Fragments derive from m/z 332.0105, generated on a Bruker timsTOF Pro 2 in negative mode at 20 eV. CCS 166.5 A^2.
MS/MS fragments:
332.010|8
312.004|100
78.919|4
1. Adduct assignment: [M-H]-
2. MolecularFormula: C13H14BrF2NO2
3. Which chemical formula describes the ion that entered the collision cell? C13H13BrF2NO2-
4. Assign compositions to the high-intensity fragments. 312.004 C13H12BrFNO2-, 78.919 Br-
5. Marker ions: 78.919 = bromide
6. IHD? 6
7. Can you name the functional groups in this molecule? amide; benzene ring; aryl fluoride; aryl bromide
8. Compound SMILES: O=C(CCC1CCOC1)Nc1cc(Br)c(F)cc1F
